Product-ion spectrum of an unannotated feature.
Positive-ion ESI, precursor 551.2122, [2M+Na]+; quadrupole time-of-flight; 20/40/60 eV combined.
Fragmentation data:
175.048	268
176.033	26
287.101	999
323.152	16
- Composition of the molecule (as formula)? C13H16N2O4
- Structural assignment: COc1ncccc1C(=O)NC(C)(C(=O)O)C1CC1
- State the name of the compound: 2-cyclopropyl-2-[(2-methoxypyridin-3-yl)formamido]propanoic acid
